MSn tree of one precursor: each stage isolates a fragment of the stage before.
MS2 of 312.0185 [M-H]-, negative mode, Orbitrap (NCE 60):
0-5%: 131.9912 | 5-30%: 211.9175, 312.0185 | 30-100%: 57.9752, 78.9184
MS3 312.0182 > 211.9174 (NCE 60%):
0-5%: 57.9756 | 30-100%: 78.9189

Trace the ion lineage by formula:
C12H15BrN3S- -(C5H12N2)-> C7H3BrNS-
1. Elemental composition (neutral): C12H16BrN3S
2. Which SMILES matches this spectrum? Brc1ccc(NC(=S)N2CCN(C)CC2)cc1
